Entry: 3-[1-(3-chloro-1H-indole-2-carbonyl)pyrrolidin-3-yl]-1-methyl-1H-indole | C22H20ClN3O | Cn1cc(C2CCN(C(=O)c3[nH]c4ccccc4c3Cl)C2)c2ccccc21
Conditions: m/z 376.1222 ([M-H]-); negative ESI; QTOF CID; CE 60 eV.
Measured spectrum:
115.0418 4
116.0491 3
128.0497 2
130.0655 2
140.0494 3
141.0449 6
142.0658 5
149.0031 31
150.0117 100
154.0529 3
156.0815 5
167.0609 3
169.0396 4
175.0073 7
181.0769 14
183.0544 3
183.0930 16
